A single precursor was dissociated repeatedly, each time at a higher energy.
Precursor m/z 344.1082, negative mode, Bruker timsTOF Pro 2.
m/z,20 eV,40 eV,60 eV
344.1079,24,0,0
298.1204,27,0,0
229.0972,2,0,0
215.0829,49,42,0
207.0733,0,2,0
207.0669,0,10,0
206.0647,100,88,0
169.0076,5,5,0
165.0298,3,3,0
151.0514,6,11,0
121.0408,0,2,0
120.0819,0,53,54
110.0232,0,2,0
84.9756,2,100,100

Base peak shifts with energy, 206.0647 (C11H12NOS-) first, then 84.9756 (C3HOS-) at the top of the ramp.
{"adduct": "[M-H]-", "fragments": "298.1204 C16H16N3O3-; 215.0829 C12H11N2O2-; 206.0647 C11H12NOS-; 151.0514 C7H7N2O2-; 120.0819 C8H10N-; 84.9756 C3HOS-", "formula": "C17H19N3O3S", "smiles": "Cc1ccc(NC(=O)C2CSCN2C(=O)c2cc(C)no2)c(C)c1"}
